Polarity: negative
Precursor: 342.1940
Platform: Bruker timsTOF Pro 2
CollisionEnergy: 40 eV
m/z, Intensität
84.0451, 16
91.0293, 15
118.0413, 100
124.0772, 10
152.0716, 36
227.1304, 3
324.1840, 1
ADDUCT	[M-H]-
FORMULA	C18H25N5O2
SMILES	CC(C)C(NC(=O)CCCNC(=O)C1CC1)c1nnc2ccccn12
